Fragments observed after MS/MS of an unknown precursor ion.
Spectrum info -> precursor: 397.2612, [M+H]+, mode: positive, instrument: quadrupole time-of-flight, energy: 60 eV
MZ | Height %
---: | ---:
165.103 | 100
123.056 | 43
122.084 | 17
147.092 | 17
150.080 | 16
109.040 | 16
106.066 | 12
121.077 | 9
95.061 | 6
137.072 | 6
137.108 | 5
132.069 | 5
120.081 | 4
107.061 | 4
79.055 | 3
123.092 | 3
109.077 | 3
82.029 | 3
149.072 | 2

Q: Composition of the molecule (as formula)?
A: C23H32N4O2
Q: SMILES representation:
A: Cc1cccc(N(CC(=O)N2CCCCC2)C(=O)c2cn(C)nc2C(C)(C)C)c1
Q: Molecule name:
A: 3-tert-butyl-1-methyl-N-(3-methylphenyl)-N-[2-oxo-2-(piperidin-1-yl)ethyl]-1H-pyrazole-4-carboxamide
